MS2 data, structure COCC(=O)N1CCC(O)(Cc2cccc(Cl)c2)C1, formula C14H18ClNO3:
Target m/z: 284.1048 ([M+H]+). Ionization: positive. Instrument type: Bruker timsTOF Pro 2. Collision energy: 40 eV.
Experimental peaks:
(82.066, 54) <C5H8N+>
(83.074, 45) <C5H9N+>
(125.016, 100) <C7H6Cl+>
(129.071, 20) <C10H9+>
(130.078, 20) <C10H10+>
(132.059, 6)
(139.031, 6) <C8H8Cl+>
(141.070, 18) <C11H9+>
(142.078, 31) <C11H10+>
(149.016, 5) <C9H6Cl+>
(151.032, 4) <C9H8Cl+>
(156.079, 5)
(165.047, 36) <C10H10Cl+>
(177.048, 24) <C11H10Cl+>
(192.059, 8) <C11H11ClN+>
(193.066, 8)
(194.074, 59) <C11H13ClN+>
(206.074, 86) <C12H13ClN+>
(208.089, 24) <C12H15ClN+>
(224.085, 8) <C12H15ClNO+>
